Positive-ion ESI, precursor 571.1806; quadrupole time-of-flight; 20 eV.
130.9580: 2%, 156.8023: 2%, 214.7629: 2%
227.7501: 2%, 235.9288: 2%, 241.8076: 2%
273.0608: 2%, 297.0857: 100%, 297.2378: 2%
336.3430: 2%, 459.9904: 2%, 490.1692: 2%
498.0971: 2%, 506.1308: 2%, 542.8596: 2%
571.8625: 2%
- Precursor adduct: [2M+Na]+
- Neutral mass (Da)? 274.0954
- Elemental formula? C14H14N2O4
- Annotate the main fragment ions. 297.0857 C14H14N2NaO4+
- Which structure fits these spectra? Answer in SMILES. C(=O)(O)C1CCCN1C(=O)c1cc2nc(C)ccc2o1
